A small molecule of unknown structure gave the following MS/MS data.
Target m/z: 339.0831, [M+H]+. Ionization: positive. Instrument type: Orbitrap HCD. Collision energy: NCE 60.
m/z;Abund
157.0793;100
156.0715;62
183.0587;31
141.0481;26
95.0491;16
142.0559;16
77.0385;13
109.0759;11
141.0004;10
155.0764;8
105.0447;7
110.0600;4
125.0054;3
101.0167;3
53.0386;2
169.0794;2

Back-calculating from [M+H]+, 339.0831 - 1.0073 yields a neutral mass of 338.0758 Da.
Filtering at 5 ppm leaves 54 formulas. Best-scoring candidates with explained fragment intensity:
C15H18N2O3S2 -0.2 ppm, 100%
C13H12F2N6OS -0.9 ppm, 97%
C9H19N6O2PS2 +2.9 ppm, 100%
C12H16F2N2O5S +3.0 ppm, 100%
C12H19FN2O4S2 -3.6 ppm, 100%
Tied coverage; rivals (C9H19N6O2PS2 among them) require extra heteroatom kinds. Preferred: C15H18N2O3S2, -0.2 ppm, RDBE 8.
Fragment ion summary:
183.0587 C8H11N2OS+, loss of C7H8O2S
157.0793 C7H13N2S+, loss of C8H6O3S
156.0715 C7H12N2S+, loss of C8H7O3S
142.0559 C6H10N2S+, loss of C9H9O3S
141.0481 C6H9N2S+, loss of C9H10O3S
141.0004 C6H5O2S+, loss of C9H14N2OS
77.0385 C6H5+, loss of C9H14N2O3S2; phenyl
Bond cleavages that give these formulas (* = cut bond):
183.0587 *C(=O)Nc1nc(C(C)(C)C)cs1
157.0793 *Nc1nc(C(C)(C)C)cs1
156.0715 *Nc1nc(C(C)(C)C)cs1
141.0004 *S(=O)(=O)c1ccccc1
Final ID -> CC(C)(C)c1csc(NC(=O)CS(=O)(=O)c2ccccc2)n1 | C15H18N2O3S2
